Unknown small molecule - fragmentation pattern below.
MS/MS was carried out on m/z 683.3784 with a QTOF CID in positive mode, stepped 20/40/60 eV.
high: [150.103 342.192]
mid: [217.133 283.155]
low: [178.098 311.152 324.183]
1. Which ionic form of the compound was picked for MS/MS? [2M+H]+
2. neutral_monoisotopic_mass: 341.1852
3. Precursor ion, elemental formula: C36H47N10O4+
4. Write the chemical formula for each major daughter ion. 342.192 C18H24N5O2+, 283.155 C16H19N4O+, 150.103 C8H12N3+
5. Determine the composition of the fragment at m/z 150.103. C8H12N3+
6. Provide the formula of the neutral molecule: C18H23N5O2
7. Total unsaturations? 10
8. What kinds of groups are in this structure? amide, lactam, aniline nitrogen, benzene ring, pyrazole
9. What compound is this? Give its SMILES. CNC(=O)Cc1ccc(NC2CCCN(c3cnn(C)c3)C2=O)cc1
